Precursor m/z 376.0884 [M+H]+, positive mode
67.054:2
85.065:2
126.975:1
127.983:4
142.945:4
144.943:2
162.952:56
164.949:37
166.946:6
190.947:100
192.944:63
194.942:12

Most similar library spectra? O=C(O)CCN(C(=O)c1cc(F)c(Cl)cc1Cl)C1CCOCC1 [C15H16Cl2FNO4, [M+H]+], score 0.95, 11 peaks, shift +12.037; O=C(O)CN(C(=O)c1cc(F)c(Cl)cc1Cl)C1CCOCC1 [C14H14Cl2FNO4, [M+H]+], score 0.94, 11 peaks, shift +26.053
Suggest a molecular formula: C17H20Cl2FNO3
Main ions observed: 190.947 C7H2Cl2FO+, 162.952 C6H2Cl2F+, 142.945 C6HCl2+, 127.983 C6H2ClF+
Annotated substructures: amide; benzene ring; aryl fluoride; aryl chloride
Which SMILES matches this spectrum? O=C(c1cc(F)c(Cl)cc1Cl)N(CC1CCCO1)CC1CCCO1
MS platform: Bruker timsTOF Pro 2
Collision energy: 60 eV
Collision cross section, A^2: 179.9
